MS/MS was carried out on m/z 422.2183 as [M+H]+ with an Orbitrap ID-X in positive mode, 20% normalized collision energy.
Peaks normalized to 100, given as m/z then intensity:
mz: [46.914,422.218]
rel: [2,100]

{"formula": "C23H27N5O3"}
